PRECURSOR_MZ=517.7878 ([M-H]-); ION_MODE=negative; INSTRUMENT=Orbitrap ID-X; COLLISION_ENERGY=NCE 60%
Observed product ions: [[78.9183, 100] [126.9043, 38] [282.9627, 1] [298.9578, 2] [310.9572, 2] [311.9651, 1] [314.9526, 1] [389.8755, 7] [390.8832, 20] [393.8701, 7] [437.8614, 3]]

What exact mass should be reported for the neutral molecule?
518.7967
Deduce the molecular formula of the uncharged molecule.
C15H8Br2INO2
Neutral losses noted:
I (an iodine radical) to 390.8832, HI (hydrogen iodide) to 389.8755
Can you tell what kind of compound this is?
Organoheterocyclic compounds > Indoles and derivatives > Indolines
Structural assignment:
O=C1Nc2ccc(I)cc2C1=Cc1cc(Br)c(O)c(Br)c1
